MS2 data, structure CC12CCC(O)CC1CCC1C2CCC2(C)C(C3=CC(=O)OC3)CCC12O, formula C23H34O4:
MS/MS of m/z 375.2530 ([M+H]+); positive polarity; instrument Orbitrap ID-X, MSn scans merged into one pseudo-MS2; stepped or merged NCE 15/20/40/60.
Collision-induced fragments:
high [> 30 %] | 339.232 [C23H31O2+]
mid [5–30 %] | 79.054 [C6H7+]	91.054 [C7H7+]	93.070 [C7H9+]	95.085 [C7H11+]	105.070 [C8H9+]	131.085 [C10H11+]	205.122 [C13H17O2+]	293.226 [C22H29+]	321.221 [C23H29O+]	357.242 [C23H33O3+]	375.253 [C23H35O4+]
